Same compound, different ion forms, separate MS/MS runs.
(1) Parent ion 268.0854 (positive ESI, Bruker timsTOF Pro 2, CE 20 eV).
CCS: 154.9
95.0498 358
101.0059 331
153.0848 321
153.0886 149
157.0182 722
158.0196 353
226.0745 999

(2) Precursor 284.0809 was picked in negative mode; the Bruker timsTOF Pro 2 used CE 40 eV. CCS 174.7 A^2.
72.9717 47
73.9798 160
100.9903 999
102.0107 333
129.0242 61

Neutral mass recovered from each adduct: 285.0887 from 268.0854 as [M+H-H2O]+; 285.0882 from 284.0809 as [M-H]-.
Q: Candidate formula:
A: C12H16ClN3O3
Q: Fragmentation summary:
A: from the [M-H]- precursor, 129.0242 C5H6ClN2-, 100.9903 C3H2ClN2-
Q: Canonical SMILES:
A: c1nn(CC)c(C(=O)NC2(CC(=O)O)CCC2)c1Cl
